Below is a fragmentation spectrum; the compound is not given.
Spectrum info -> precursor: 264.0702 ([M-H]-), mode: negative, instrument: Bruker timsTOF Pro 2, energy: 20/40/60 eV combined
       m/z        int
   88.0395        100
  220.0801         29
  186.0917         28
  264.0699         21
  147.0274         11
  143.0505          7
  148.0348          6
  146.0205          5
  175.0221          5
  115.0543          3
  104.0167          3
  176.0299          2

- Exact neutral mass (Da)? 265.0773
- Elemental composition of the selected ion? C13H14NO3S-
- Give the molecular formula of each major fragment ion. 220.0801 C12H14NOS-; 186.0917 C12H12NO-; 88.0395 C3H6NO2-
- Write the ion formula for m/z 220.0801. C12H14NOS-
- Which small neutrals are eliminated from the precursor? CO2 (carbon dioxide) to 220.0801
- Which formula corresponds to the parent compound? C13H15NO3S
- Sum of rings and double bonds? 7
- Substructures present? carboxylic acid, amide, thioether, benzene ring
- Structure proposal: CN(CC(=O)O)C(=O)C1SCCc2ccccc21
